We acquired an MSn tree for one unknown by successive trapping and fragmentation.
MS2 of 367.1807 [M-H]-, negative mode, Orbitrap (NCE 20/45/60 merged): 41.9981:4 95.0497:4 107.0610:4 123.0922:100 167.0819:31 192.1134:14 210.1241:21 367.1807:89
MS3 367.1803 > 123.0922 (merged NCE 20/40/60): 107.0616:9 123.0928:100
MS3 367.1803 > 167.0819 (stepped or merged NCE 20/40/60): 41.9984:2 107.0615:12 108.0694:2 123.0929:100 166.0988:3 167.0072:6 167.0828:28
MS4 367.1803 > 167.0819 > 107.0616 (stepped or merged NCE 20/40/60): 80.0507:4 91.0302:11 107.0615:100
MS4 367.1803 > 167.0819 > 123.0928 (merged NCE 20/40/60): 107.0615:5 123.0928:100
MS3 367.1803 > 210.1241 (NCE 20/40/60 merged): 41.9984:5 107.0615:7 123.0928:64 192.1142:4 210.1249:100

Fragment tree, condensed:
C17H27N4O3S- -(C10H16N2O3S)-> C7H11N2-
C17H27N4O3S- -(C7H11NOS)-> C10H16N3O2-
FORMULA: C17H28N4O3S
SMILES: CN=S1(=O)CCC2(CC1)CN(C(=O)c1nc[nH]c1C(C)(C)C)CCO2
